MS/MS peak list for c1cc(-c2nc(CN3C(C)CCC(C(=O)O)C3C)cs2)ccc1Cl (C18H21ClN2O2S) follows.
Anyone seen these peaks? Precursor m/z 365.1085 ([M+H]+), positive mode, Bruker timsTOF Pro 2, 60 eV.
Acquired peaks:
70.9966:47
110.0969:2 "C7H12N+"
111.0010:3 "C4H3N2S+"
137.0162:3 "C6H5N2S+"
138.0112:100
146.0189:5
164.0266:2
170.1173:2 "C9H16NO2+"
173.0298:5 "C10H7NS+"
180.9881:9
207.9989:52 "C10H7ClNS+"
CCS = 185.5
